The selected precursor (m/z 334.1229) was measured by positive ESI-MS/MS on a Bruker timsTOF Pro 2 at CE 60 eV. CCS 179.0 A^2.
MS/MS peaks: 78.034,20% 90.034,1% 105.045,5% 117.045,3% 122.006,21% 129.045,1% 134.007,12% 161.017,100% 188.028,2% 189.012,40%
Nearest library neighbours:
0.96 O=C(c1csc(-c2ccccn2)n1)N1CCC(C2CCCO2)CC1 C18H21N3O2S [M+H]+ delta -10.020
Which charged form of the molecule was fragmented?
[M+H]+
What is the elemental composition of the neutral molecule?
C16H19N3O3S
Annotated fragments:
189.012 C9H5N2OS+; 161.017 C8H5N2S+; 78.034 C5H4N+
Tentative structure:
CCC(C)C(NC(=O)c1csc(-c2ccccn2)n1)C(=O)OC
